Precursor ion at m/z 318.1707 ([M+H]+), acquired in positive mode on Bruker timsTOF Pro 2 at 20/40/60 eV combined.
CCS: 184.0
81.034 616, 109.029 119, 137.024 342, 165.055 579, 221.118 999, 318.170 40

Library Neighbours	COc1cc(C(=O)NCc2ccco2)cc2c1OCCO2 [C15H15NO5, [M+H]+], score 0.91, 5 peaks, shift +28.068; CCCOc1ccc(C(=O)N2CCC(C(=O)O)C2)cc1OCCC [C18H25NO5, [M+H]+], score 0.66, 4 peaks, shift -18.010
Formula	C18H23NO4
Precursor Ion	C18H24NO4+
Fragments	221.118 C13H17O3+, 165.055 C9H9O3+, 109.029 C6H5O2+, 81.034 C5H5O+
Rdbe	8
Smiles	CCOc1cc(C(=O)NCc2ccco2)ccc1OCC(C)C
